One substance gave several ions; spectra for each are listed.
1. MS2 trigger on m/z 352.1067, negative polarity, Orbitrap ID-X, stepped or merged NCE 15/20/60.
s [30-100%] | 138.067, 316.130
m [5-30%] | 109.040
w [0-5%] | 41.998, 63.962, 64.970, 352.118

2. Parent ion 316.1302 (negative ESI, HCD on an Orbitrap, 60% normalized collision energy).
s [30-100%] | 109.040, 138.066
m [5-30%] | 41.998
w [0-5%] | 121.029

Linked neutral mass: 317.1373 from 352.1067 as [M+Cl]-, 317.1375 from 316.1302 as [M-H]-
Formula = C16H19N3O4
Fragments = from the [M-H]- precursor, 109.040 C5H5N2O-; 41.998 CNO-
Smiles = COc1ccc(CC(=O)NCc2nc(=O)cc(C)[nH]2)cc1OC
